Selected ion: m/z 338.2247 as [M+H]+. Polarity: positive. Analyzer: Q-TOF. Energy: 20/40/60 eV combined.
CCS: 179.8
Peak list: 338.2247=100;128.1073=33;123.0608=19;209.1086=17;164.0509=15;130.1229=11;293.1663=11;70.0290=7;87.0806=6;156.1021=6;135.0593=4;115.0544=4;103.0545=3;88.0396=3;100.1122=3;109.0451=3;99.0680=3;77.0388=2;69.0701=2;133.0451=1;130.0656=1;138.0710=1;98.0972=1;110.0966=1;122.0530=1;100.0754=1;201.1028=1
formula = C18H28FN3O2
smiles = CCC1(C)CN(C(=O)NCc2ccc(F)c(CN(C)C)c2)CCO1
